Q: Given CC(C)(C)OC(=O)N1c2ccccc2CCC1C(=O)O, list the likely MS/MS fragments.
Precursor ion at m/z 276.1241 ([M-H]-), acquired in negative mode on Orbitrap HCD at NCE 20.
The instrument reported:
- m/z 130.0655 intensité 999 "C9H8N-"
- m/z 176.0709 intensité 760 "C10H10NO2-"
- m/z 202.0500 intensité 482 "C11H8NO3-"
- m/z 158.0603 intensité 326 "C10H8NO-"
- m/z 232.1332 intensité 148 "C14H18NO2-"
- m/z 146.0604 intensité 143 "C9H8NO-"
- m/z 73.0653 intensité 115 "C4H9O-"
- m/z 276.1230 intensité 94 "C15H18NO4-"
- m/z 174.0553 intensité 88 "C10H8NO2-"
- m/z 144.0447 intensité 49 "C9H6NO-"
